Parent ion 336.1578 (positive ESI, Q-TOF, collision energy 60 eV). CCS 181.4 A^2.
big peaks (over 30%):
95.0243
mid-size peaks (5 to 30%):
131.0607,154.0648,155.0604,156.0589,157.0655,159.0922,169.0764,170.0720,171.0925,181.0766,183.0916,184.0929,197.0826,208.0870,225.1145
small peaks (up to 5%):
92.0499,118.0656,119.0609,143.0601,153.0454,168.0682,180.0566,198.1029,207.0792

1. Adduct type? [M+H]+
2. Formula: C17H17N7O
3. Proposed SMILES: n1c(CCCNC(=O)c2cc[nH]n2)c(C#N)c(N)n1-c1ccccc1
